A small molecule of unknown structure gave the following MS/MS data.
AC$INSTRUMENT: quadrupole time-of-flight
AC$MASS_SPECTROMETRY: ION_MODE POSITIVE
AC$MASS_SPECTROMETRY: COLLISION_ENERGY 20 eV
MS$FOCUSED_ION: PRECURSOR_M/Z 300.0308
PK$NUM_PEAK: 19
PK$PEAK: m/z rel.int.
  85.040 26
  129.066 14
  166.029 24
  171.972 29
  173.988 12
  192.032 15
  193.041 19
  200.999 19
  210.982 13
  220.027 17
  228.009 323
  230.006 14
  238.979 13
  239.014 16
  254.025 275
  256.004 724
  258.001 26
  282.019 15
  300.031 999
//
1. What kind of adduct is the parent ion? [M+H]+
2. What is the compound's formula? C12H11Cl2N3O2
3. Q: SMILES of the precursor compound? OC(C)C(=O)Nc1cnn(-c2ccc(Cl)cc2Cl)c1
4. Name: N-[1-(2,4-dichlorophenyl)-1H-pyrazol-4-yl]-2-hydroxypropanamide
